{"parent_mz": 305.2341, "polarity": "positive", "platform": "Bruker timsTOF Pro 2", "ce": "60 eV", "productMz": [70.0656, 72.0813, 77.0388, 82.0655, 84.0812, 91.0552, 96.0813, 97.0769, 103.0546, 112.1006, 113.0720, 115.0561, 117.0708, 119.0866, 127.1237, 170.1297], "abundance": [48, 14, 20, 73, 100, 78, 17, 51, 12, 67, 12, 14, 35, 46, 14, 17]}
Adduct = [M+H]+
Formula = C17H28N4O
Smiles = CCc1ccccc1CNC(=O)NCC1CN(C)CCN1C
